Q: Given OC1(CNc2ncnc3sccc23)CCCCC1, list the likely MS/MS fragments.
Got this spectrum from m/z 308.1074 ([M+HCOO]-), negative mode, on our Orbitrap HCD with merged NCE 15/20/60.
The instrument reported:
mass/charge: 262.1019,164.0282,135.0017,150.0126,44.9977
Int.: 100,23,22,17,16
